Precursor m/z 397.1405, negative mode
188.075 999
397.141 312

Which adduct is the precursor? [M-H]-
Candidate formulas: C19H24F2N2O3S (+0.5 ppm), C13H26N4O8S (+1.6 ppm), C20H17F3N6 (+2.8 ppm), C20H27ClO6 (-4.6 ppm), C15H27ClN2O8 (+5.5 ppm); 141 CHNOPSFCl formulas within 10 ppm
What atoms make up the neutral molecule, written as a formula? C19H24F2N2O3S
Give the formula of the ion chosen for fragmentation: C19H23F2N2O3S-
What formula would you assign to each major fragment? 188.075 C8H14NO2S-
Compound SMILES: N(C(=O)N1CCC2(CCC2)S(=O)(=O)CC1)C1CCCc2c(F)cc(F)cc21
Instrument: Bruker timsTOF Pro 2
Collision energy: 20 eV
CCS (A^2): 188.5
